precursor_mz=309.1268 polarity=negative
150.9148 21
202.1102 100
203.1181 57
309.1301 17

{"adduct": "[M-H]-", "neutral_mass": "310.1351", "formula": "C15H22N2O3S", "precursor_ion": "C15H21N2O3S-", "groups": "amide; sulfonamide; benzene ring", "smiles": "CCCNS(=O)(=O)c1cc2c(cc1C)CCN2C(=O)CC", "name": "5-METHYL-1-PROPANOYL-N-PROPYL-2,3-DIHYDRO-1H-INDOLE-6-SULFONAMIDE", "instrument": "Orbitrap ID-X", "collision_energy": "NCE 45"}
